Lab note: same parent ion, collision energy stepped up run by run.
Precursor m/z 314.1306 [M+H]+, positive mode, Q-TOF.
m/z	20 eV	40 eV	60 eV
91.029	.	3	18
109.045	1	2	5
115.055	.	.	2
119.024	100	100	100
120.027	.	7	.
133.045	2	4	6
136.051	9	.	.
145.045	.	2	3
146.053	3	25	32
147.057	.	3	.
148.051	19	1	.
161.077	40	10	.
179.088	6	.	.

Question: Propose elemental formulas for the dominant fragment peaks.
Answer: 161.077 C11H10F+; 146.053 C10H7F+; 119.024 C6H3N2O+; 91.029 C5H3N2+
Question: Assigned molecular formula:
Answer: C17H16FN3O2
Question: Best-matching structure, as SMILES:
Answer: c1c(C(=O)NCC2CCOC2c2ccc(F)cc2)c[nH]c1C#N
Question: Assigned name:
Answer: 5-cyano-N-{[(2R,3S)-2-(4-fluorophenyl)oxolan-3-yl]methyl}-1H-pyrrole-3-carboxamide
